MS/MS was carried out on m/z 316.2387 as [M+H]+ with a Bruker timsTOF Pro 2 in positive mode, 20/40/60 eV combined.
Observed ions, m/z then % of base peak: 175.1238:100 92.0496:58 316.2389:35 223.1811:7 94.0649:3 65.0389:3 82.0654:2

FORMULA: C19H29N3O
SMILES: CCC1(CNC(=O)C2CCCCN2Cc2cccnc2)CCC1
